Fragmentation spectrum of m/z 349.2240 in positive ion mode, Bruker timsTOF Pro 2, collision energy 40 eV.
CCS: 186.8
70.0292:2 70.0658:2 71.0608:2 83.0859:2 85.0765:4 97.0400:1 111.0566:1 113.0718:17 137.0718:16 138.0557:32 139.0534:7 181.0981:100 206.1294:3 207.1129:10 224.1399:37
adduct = [M+H]+
formula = C18H28N4O3
name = N-cyclohexyl-4-[5-(propan-2-yl)-1,2-oxazole-3-carbonyl]piperazine-1-carboxamide
smiles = C(=O)(NC1CCCCC1)N1CCN(C(=O)c2cc(C(C)C)on2)CC1
